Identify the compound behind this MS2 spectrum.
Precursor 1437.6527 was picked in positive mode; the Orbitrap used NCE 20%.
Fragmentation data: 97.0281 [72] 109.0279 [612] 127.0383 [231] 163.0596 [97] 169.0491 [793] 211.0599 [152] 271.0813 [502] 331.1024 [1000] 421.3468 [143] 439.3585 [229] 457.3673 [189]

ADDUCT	[M+H]+
FORMULA	C67H104O33
NP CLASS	Terpenoids; Triterpenoids
SMILES	CC(=O)OCC1OC(OC2C(O)COC(OC3C(O)C(C)(C)CC4C5=CCC6C7(C)CCC(OC8OC(C(=O)O)C(O)C(O)C8OC8OC(CO)C(O)C(O)C8OC8OC(CO)C(O)C(O)C8O)C(C)(CO)C7CCC6(C)C5(C)CCC43C)C2O)C(OC(C)=O)C(OC(C)=O)C1OC(C)=O
NAME	soyasaponin Ab
